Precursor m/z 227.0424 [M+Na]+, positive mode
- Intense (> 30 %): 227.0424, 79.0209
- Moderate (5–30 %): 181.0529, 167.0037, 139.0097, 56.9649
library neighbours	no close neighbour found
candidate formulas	C8H10F2N2S (-0.5 ppm), C7H12ClF3O (+1.5 ppm), C10H8N2O3 (-1.5 ppm), C6H12F3O2P (+2.3 ppm), C5H8F4N2O2 (+4.8 ppm); 6 CHNOPSFCl formulas within 5 ppm
formula	C10H8N2O3
instrument	Orbitrap ID-X
collision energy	NCE 20/30/60 merged
